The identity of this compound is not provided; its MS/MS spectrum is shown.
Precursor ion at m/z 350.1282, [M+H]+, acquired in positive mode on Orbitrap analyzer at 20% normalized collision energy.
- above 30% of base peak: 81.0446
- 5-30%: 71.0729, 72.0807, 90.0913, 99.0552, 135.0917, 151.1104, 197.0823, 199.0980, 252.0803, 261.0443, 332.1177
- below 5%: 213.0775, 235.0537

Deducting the [M+H]+ adduct from the precursor gives 350.1282 - 1.0073 = 349.1209 Da.
41 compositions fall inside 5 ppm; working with C15H19N5O3S (+0.2 ppm; RDBE 9).
Reading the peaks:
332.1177 C15H18N5O2S+, loss of water (H2O)
261.0443 C11H9N4O2S+, loss of C4H11NO
199.0980 C11H11N4+, loss of C4H9NO3S
197.0823 C11H9N4+, loss of C4H11NO3S
90.0913 C4H12NO+, loss of C11H8N4O2S
81.0446 C4H5N2+, loss of C11H15N3O3S
72.0807 C4H10N+, loss of C11H10N4O3S
With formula C15H19N5O3S, the structure that explains the spectrum is c1(C#N)ccc(S(=O)(=O)NCC(C)(C)O)c(NCc2ccn[nH]2)c1.
